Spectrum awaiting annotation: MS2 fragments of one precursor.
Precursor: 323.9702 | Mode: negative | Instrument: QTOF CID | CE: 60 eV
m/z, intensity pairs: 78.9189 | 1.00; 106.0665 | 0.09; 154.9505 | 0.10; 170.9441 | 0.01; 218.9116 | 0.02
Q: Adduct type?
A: [M-H]-
Q: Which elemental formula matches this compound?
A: C13H12BrNO2S
Q: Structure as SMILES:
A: Cc1ccccc1NS(=O)(=O)c1ccc(Br)cc1
